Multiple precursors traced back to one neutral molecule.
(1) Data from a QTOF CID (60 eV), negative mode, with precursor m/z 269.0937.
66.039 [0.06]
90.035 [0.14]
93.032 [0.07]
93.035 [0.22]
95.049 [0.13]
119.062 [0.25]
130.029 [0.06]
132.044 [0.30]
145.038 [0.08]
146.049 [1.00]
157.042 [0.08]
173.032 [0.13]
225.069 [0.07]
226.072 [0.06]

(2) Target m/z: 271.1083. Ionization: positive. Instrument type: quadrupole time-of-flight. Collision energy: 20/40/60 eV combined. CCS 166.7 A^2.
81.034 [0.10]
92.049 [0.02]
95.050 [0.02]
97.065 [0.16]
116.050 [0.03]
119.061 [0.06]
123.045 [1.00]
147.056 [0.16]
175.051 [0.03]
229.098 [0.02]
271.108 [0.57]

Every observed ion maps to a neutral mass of 270.1010 from 269.0937 as [M-H]-; 270.1010 from 271.1083 as [M+H]+.
FORMULA	C15H14N2O3
FRAGMENTS	from the [M+H]+ precursor, 147.056 C8H7N2O+; 123.045 C7H7O2+; 119.061 C7H7N2+; 97.065 C6H9O+; 81.034 C5H5O+
SMILES	Cc1cc(C(=O)Nc2ccc3c(c2)CC(=O)N3)c(C)o1
